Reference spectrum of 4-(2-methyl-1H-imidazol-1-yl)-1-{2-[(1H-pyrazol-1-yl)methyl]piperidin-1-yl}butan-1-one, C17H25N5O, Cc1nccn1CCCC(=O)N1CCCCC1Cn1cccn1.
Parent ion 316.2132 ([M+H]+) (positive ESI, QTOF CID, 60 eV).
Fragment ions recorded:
77.039/0.233
79.054/1.000
80.051/0.254
81.045/0.259
81.070/0.934
82.029/0.209
86.060/0.169
98.060/0.333
98.097/0.335
107.061/0.434
124.076/0.725
166.123/0.631
